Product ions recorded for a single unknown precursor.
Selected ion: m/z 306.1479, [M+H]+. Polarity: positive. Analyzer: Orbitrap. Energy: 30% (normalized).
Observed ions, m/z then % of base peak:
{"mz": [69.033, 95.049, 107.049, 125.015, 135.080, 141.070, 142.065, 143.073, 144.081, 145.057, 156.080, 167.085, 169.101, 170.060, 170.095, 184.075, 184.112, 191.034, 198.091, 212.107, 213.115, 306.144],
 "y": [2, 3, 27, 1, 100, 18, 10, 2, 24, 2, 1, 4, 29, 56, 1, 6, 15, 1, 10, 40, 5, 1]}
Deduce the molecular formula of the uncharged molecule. C20H19NO2. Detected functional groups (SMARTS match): amide, benzene ring. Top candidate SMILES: CCC(Oc1ccccc1)C(=O)Nc1cccc2ccccc12. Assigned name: N-(1-naphthyl)-2-phenoxybutanamide.
